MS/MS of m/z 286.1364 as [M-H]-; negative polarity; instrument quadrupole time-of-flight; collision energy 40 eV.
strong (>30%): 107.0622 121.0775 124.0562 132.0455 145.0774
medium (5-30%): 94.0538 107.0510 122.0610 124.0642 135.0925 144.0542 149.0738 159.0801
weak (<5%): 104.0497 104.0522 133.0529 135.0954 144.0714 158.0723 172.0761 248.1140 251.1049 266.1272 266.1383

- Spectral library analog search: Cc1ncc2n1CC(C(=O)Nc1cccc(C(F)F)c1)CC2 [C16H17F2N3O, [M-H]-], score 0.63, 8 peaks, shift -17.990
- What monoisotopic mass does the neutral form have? 287.1434
- Which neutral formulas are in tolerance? C8H20ClF2N7 (0.0 ppm), C16H18FN3O (+1.0 ppm), C12H24ClF2NO2 (-9.4 ppm); 17 CHNOPSFCl formulas within 10 ppm
- From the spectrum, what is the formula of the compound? C16H18FN3O
- Precursor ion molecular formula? C16H17FN3O-
- Identify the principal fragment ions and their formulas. 159.0801 C11H11O-; 145.0774 C9H9N2-; 135.0925 C8H11N2-; 132.0455 C8H6NO-; 124.0562 C7H7FN-; 121.0775 C7H9N2-; 104.0497 C7H6N-; 94.0538 C5H6N2-
- Structure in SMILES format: Cc1ccc(F)c(NC(=O)C2CCc3cnc(C)n3C2)c1
